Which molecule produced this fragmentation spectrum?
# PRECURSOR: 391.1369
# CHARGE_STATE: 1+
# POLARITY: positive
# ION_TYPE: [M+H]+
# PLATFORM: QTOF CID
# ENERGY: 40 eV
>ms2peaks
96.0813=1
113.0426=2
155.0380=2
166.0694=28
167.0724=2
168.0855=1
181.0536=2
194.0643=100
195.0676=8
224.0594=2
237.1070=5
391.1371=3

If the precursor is [M+H]+, then M = 391.1369 - 1.0073 = 390.1296 Da.
145 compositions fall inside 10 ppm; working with C19H23ClN4OS (+3.9 ppm; RDBE 10).
Main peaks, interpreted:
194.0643 C10H12NOS+, loss of C9H12ClN3
166.0694 C9H12NS+, loss of C10H12ClN3O
Rough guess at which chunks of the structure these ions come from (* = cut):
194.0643 *C(=O)c1sc(C2CCCC2)nc1C
166.0694 *c1sc(C2CCCC2)nc1C
The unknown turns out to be 1-(5-chloropyridin-2-yl)-4-(2-cyclopentyl-4-methyl-1,3-thiazole-5-carbonyl)piperazine; its formula is C19H23ClN4OS and its SMILES is Cc1nc(C2CCCC2)sc1C(=O)N1CCN(c2ccc(Cl)cn2)CC1.
